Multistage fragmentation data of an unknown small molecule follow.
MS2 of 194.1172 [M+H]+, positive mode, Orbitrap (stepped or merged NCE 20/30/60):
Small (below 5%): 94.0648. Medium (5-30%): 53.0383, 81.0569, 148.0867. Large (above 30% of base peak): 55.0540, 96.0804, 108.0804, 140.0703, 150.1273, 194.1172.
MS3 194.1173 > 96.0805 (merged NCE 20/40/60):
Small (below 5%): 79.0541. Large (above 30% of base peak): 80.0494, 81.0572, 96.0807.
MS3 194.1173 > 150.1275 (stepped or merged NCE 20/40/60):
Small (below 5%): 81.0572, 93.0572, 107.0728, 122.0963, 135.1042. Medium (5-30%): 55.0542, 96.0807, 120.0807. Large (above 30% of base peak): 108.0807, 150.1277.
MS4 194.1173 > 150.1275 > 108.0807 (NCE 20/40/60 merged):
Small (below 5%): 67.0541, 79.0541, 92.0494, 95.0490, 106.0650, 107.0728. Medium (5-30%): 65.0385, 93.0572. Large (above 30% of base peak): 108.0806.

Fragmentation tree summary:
C11H16NO2+ -(C5H6O2)-> C6H10N+
C11H16NO2+ -(CO2)-> C10H16N+ -(C3H6)-> C7H10N+
Question: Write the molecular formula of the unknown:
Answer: C11H15NO2
Question: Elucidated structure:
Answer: Cc1cc(C(=O)O)c(C)n1CC1CC1
